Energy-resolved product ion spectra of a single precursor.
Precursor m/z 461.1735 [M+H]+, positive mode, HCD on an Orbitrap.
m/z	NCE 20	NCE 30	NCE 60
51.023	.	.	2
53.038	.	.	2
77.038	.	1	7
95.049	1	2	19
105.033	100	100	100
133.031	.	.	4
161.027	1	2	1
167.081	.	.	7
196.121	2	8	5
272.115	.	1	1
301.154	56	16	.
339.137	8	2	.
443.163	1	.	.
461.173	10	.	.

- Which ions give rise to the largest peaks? 301.154 C17H21N2O3+, 105.033 C7H5O+, 95.049 C6H7O+
- Formula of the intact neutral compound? C23H28N2O6S
- SMILES: C(C)Oc1cc(NC(=O)CC2CCS(=O)(=O)C2)c(OCC)cc1NC(=O)c1ccccc1
